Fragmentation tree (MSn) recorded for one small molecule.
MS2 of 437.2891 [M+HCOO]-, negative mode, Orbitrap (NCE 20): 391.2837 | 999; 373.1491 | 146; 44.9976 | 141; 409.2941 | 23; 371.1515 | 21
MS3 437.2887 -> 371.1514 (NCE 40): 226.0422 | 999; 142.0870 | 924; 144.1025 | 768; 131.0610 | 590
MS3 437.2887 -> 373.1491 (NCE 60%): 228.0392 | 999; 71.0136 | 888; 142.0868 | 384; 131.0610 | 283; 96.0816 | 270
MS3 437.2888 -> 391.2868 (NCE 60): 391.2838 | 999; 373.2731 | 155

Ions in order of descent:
C25H41O6- -(CH2O2)-> C24H39O4-
Formula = C24H40O4
Np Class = Terpenoids; Steroids
Smiles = CC(CCC(=O)O)C1CCC2C3C(O)CC4CC(O)CCC4(C)C3CCC12C
